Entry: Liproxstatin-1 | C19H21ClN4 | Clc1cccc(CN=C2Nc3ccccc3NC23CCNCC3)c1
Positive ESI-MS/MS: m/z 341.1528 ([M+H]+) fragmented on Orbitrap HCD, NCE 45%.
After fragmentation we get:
Medium (5-30%) at m/z 125.015,161.107,183.092,173.107,133.076,200.118,160.087,144.081,156.081,119.060,174.103,199.110,324.126,159.092.
Tall (>30%) at m/z 145.076,171.092.
